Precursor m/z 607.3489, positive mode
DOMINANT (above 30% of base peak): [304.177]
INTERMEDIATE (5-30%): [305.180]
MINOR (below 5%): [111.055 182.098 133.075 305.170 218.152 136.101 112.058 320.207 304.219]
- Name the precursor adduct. [2M+H]+
- Determine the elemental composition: C15H21N5O2
- Exercise: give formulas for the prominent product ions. 304.177 C15H22N5O2+
- Ring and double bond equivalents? 8
- SMILES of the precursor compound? Cc1cc(NC(=O)CN(C)CC2CCc3nccn3C2)no1
- Instrument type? Bruker timsTOF Pro 2
- Which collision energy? 20/40/60 eV combined
- Collision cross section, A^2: 232.6
